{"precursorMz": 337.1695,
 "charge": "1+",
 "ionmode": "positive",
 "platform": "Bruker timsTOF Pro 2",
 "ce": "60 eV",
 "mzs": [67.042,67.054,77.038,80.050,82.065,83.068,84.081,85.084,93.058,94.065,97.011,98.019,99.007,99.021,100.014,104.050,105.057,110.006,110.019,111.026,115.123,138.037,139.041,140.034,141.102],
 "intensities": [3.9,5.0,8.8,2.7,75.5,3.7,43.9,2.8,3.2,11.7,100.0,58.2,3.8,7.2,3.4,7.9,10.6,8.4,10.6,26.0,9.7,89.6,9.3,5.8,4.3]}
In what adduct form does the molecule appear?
[M+H]+
Assigned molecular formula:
C16H24N4O2S
Output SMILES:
CC(=O)N1CCC(CN(C)C(=O)NCc2nc(C3CC3)cs2)C1
